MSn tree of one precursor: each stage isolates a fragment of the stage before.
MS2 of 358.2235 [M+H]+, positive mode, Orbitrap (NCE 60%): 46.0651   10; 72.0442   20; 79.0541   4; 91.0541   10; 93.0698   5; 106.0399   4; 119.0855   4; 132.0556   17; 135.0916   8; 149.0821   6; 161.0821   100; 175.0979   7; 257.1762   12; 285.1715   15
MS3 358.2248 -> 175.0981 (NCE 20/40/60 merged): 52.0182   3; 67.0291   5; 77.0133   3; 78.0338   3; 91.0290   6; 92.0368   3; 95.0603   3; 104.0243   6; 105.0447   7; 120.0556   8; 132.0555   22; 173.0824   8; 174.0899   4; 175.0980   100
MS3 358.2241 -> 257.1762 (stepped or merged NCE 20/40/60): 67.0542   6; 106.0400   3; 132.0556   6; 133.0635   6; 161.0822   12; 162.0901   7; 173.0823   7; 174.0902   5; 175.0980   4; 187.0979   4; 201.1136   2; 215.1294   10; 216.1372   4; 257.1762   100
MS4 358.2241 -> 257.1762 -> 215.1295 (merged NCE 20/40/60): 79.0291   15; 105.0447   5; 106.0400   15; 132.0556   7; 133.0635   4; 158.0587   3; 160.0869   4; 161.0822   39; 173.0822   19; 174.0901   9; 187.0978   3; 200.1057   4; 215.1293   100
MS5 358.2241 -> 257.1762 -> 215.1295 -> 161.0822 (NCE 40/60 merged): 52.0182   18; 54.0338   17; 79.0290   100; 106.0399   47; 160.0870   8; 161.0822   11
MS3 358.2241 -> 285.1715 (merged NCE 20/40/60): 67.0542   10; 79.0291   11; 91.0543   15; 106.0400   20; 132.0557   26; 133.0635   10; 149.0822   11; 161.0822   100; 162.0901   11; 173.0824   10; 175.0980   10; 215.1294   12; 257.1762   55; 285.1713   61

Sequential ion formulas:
C19H28N5O2+ -(C10H17NO2)-> C9H11N4+
C19H28N5O2+ -(C4H7NO2)-> C15H21N4+ -(C3H6)-> C12H15N4+ -(C4H6)-> C8H9N4+
C19H28N5O2+ -(C3H7NO)-> C16H21N4O+
Question: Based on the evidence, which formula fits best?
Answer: C19H27N5O2
Question: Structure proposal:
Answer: CCc1nc(C#N)cc(N2CCC(C3CCC(C(=O)N(C)C)O3)CC2)n1
